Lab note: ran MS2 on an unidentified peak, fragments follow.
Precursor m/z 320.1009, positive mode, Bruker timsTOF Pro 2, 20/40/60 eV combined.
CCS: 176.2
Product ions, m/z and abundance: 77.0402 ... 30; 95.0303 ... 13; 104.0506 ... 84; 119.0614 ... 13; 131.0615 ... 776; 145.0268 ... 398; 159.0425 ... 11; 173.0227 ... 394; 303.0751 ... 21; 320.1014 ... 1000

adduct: [M+H]+
formula: C16H12F3N3O
smiles: O=C(NCc1nc2ccccc2[nH]1)c1cccc(C(F)(F)F)c1
